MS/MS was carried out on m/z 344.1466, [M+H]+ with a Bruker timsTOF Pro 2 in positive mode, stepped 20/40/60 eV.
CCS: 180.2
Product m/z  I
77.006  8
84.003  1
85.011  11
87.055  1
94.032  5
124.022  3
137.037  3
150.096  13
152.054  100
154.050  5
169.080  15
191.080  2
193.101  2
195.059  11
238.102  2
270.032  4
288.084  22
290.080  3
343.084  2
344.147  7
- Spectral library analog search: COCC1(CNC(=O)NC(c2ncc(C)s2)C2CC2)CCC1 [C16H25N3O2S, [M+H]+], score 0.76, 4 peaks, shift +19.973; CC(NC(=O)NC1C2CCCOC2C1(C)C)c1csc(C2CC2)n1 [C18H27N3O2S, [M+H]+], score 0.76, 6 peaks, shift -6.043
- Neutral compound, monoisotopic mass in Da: 343.1388
- Formula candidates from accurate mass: C15H25N3O2S2 (+1.5 ppm), C9H23Cl2N9O (-2.7 ppm), C14H30ClNO2S2 (-3.9 ppm); 55 CHNOPSFCl formulas within 10 ppm
- What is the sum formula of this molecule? C15H25N3O2S2
- MS2 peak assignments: 288.084 C11H18N3O2S2+; 195.059 C9H11N2OS+; 169.080 C8H13N2S+; 152.054 C8H10NS+; 150.096 C6H16NOS+
- Please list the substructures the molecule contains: urea; thiazole
- Please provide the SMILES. n1c(C(C)NC(=O)NCCS(=O)C(C)(C)C)csc1C1CC1
